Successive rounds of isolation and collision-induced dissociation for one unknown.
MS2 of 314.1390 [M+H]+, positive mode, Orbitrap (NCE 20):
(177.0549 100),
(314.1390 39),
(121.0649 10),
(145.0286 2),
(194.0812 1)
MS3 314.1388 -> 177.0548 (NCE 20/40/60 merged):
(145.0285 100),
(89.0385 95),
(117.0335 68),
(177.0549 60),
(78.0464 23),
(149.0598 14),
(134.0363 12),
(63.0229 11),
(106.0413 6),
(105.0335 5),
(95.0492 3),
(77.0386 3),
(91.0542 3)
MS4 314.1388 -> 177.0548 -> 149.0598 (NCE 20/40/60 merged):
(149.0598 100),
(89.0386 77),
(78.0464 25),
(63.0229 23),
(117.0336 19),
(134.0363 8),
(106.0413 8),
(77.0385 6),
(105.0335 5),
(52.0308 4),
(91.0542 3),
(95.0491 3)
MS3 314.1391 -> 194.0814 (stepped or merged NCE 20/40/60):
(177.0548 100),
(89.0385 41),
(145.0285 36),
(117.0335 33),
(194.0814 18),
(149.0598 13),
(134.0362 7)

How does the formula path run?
C18H20NO4+ -(C8H11NO)-> C10H9O3+ -(CO)-> C9H9O2+
C18H20NO4+ -(C8H8O)-> C10H12NO3+
formula	C18H19NO4
class	Methoxyphenols
name	N-trans-Feruloyltyramine
smiles	COc1cc(C=CC(=O)NCCc2ccc(O)cc2)ccc1O
